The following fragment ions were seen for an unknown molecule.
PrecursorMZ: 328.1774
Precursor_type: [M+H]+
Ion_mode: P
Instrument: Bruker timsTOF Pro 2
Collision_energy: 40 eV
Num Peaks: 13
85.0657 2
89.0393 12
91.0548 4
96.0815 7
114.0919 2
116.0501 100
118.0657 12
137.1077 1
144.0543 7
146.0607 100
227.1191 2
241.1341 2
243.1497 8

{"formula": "C17H21N5O2", "groups": "alcohol; methoxy; tertiary amine; nitrile; benzene ring; piperidine", "smiles": "COc1ccc(C#N)cc1CN1CCCC(O)(Cn2ccnn2)C1"}
